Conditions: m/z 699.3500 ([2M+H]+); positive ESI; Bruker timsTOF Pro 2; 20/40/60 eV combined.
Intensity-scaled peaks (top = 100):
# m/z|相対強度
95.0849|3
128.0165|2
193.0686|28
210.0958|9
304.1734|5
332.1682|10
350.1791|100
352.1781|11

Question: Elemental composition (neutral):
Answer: C19H27NO3S
Question: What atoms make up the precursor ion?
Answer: C38H55N2O6S2+
Question: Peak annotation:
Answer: 350.1791 C19H28NO3S+, 332.1682 C19H26NO2S+, 193.0686 C11H13OS+
Question: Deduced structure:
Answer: O=C(NC1CCCC(C(=O)O)CC1)c1csc(C2CCCCC2)c1
